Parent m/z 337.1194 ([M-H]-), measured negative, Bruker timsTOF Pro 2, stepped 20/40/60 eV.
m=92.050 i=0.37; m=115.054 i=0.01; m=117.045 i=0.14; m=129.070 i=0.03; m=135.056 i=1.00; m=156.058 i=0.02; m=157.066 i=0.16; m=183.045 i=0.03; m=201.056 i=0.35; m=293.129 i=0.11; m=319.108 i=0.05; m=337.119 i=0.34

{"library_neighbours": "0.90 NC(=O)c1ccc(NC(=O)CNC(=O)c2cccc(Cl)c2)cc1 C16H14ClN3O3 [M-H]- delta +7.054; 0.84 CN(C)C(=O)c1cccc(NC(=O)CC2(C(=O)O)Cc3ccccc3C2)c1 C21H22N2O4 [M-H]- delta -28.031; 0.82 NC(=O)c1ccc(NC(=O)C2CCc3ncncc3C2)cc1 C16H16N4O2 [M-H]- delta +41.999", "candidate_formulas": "C19H18N2O4 (+0.1 ppm), C11H19F5N2O4 (+0.5 ppm), C15H25F2O2PS (-4.2 ppm), C11H23Cl2F3N4 (+4.4 ppm), C12H20F6N2S (+4.5 ppm); 73 CHNOPSFCl formulas within 10 ppm", "formula": "C19H18N2O4", "fragments": "319.108 C19H15N2O3-; 293.129 C18H17N2O2-; 201.056 C12H9O3-; 183.045 C12H7O2-; 157.066 C11H9O-; 135.056 C7H7N2O-; 117.045 C7H5N2-; 92.050 C6H6N-", "rdbe": "12", "groups": "carboxylic acid; amide; benzene ring", "smiles": "NC(=O)c1ccc(NC(=O)CC2(C(=O)O)Cc3ccccc3C2)cc1"}
